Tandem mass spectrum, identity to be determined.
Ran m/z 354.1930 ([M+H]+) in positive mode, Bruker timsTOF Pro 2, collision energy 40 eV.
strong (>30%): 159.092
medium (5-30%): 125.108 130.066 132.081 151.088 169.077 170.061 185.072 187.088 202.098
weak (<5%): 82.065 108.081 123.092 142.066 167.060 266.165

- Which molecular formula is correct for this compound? C19H23N5O2
- Best-matching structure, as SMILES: C(Cc1c[nH]c2ccccc12)(NC(N)=O)C(=O)N1CCC(CC#N)CC1
